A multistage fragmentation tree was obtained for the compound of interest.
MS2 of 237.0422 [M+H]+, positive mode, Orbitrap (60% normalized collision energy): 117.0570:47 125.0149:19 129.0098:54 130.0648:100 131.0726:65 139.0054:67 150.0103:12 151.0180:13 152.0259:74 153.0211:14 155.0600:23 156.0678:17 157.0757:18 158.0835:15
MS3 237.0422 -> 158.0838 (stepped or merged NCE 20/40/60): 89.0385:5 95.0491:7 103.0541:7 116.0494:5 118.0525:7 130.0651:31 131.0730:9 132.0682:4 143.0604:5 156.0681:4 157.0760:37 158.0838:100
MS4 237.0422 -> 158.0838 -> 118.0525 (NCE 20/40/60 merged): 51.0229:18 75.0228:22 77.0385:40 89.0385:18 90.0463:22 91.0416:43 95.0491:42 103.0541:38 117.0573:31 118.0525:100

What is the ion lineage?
C11H10ClN2O2+ -(CClO2)-> C10H10N2+ -(C3H4)-> C7H6N2+
formula: C11H9ClN2O2
smiles: Cc1c(C(=O)O)cnn1-c1ccc(Cl)cc1
name: 1-(4-chlorophenyl)-5-methyl-1H-pyrazole-4-carboxylic acid
